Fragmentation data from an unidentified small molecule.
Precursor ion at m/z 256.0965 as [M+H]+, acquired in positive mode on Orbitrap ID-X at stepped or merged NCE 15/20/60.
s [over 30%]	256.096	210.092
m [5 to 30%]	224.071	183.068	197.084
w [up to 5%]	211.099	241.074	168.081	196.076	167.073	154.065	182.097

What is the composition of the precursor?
C15H14NO3+
Main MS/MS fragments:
241.074 C14H11NO3+, 224.071 C14H10NO2+, 211.099 C14H13NO+, 210.092 C14H12NO+, 197.084 C13H11NO+, 183.068 C12H9NO+, 168.081 C12H10N+
Which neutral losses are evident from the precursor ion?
CH3 (a methyl radical) to 241.074; CH2O2 (formic acid (or H2O + CO)) to 210.092
Candidate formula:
C15H13NO3
Predicted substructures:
carboxylic acid, benzene ring, pyridine
What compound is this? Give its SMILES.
CC(C(=O)O)c1ccc2c(c1)Cc1cccnc1O2
Can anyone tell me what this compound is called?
pranoprofen
